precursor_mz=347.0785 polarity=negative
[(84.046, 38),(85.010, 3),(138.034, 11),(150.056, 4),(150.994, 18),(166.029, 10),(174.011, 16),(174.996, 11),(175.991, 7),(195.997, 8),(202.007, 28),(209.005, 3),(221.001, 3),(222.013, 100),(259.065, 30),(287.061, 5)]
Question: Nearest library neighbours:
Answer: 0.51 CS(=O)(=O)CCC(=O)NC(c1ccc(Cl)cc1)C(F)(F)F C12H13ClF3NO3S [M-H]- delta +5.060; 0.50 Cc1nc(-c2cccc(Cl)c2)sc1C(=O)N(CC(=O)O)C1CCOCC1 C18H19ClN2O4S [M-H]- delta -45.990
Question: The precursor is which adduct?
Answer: [M-H]-
Question: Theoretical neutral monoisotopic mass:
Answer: 348.0852
Question: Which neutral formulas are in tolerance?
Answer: C15H16ClF3N2O2 (+1.5 ppm), C11H12N10O2S (-2.2 ppm), C21H11F3N2 (-4.8 ppm), C17H23Cl2FS (-6.8 ppm), C12H20ClF3N2O2S (-8.1 ppm); 107 CHNOPSFCl formulas within 10 ppm
Question: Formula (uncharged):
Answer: C15H16ClF3N2O2
Question: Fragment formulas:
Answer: 259.065 C14H12ClN2O-; 222.013 C11H6ClFNO-; 84.046 C4H6NO-
Question: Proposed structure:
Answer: C(NC(=O)CCN1CCCC1=O)(c1ccc(Cl)cc1)C(F)(F)F
Question: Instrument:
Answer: Bruker timsTOF Pro 2
Question: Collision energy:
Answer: 40 eV
Question: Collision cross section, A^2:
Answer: 173.8
